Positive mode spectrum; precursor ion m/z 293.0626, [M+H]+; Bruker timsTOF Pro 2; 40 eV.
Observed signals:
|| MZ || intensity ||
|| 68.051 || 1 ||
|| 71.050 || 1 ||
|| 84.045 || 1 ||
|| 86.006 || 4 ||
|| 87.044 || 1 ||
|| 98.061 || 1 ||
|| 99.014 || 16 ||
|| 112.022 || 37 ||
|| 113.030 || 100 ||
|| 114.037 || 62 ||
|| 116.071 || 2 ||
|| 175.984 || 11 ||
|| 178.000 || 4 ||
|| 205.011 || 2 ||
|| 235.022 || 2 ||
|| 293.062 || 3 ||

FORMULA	C10H16N2O4S2
SMILES	CCc1ncc(S(=O)(=O)N2CC(O)C(OC)C2)s1
